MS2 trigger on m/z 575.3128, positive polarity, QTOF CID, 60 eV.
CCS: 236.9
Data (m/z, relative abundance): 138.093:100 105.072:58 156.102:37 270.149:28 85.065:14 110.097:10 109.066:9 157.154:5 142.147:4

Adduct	[2M+H]+
Formula	C17H21NO3
Fragments	270.149 C17H20NO2+; 156.102 C8H14NO2+; 138.093 C8H12NO+; 105.072 C8H9+; 85.065 C5H9O+
Smiles	Cc1ccccc1CC(=O)N1CCC2(CC1)CC2C(=O)O
Name	6-[2-(2-methylphenyl)acetyl]-6-azaspiro[2.5]octane-1-carboxylic acid
